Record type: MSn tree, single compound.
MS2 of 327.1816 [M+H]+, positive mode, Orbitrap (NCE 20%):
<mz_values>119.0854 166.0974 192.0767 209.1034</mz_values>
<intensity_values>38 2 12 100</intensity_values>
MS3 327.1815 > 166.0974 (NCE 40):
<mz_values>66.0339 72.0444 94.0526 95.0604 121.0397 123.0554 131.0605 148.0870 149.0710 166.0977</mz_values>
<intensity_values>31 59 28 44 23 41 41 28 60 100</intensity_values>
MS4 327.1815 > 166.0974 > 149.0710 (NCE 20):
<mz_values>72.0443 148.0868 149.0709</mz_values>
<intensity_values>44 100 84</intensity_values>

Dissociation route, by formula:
C18H23N4O2+ -(C10H11NO)-> C8H12N3O+ -(H3N)-> C8H9N2O+
- Which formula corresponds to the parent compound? C18H22N4O2
- Propose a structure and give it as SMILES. CN(C)C(=O)c1ccnc(NC(=O)NC(C)(C)c2ccccc2)c1
